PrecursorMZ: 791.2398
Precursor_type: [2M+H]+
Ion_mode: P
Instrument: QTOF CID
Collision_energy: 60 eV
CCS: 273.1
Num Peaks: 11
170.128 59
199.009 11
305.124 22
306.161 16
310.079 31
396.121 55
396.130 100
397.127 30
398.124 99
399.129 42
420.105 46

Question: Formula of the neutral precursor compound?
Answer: C19H23Cl2N3O2
Question: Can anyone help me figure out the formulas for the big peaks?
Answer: 310.079 C16H18Cl2NO+; 306.161 C19H20N3O+; 170.128 C8H16N3O+
Question: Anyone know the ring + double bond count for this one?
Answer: 9
Question: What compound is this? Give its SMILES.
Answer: O=C1NCCN1C1CCCN(C(=O)C2(c3ccc(Cl)c(Cl)c3)CCC2)C1
Question: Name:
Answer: 1-{1-[1-(3,4-dichlorophenyl)cyclobutanecarbonyl]piperidin-3-yl}imidazolidin-2-one
